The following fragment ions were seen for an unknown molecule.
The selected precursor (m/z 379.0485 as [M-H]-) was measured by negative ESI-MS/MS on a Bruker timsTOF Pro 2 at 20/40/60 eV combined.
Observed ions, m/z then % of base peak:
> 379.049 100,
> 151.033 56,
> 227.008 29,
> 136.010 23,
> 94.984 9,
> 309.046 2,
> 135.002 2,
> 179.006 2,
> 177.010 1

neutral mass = 380.0555
precursor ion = C16H10F3N4O2S-
fragments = 151.033 C7H7N2S-, 136.010 C6H4N2S-
formula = C16H11F3N4O2S
rdbe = 12
groups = amide; benzene ring; thiophene; pyrazole; trifluoromethyl
smiles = Cc1nn(C)c2sc(C(=O)Nc3ccc4oc(C(F)(F)F)nc4c3)cc12
